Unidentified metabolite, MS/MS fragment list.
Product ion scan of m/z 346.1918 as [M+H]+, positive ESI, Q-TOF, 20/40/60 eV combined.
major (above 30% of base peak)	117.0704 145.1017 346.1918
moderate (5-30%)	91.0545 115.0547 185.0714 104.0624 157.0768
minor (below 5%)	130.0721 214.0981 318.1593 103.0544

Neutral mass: 345.1841. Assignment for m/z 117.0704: C9H9+. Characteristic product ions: 91.0545 = benzyl/tropylium. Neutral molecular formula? C22H23N3O. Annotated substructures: amide, benzene ring, pyrazole. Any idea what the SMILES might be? O=C(Cc1ccc(-n2cccn2)cc1)NCc1ccc(C2CCC2)cc1.
